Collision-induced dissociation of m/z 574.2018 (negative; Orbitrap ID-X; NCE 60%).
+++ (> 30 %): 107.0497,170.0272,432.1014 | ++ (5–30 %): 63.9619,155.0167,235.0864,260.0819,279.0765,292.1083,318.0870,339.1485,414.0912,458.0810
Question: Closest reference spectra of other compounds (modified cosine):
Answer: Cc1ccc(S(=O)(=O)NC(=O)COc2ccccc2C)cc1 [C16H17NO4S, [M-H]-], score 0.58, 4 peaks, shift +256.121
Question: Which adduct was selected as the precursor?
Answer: [M-H]-
Question: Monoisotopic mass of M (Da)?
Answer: 575.2090
Question: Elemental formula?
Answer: C31H33N3O6S
Question: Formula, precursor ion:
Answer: C31H32N3O6S-
Question: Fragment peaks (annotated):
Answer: 432.1014 C23H18N3O4S-, 155.0167 C7H7O2S-, 107.0497 C7H7O-, 63.9619 O2S-
Question: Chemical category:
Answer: Benzenoids > Benzene and substituted derivatives > Benzenesulfonamides
Question: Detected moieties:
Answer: amide; methoxy; sulfonamide; carbamate; benzene ring; indole
Question: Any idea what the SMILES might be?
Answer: COc1cc(C(=O)NS(=O)(=O)c2ccccc2C)ccc1Cc1cn(C)c2ccc(NC(=O)OC3CCCC3)cc12
Question: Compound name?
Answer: zafirlukast
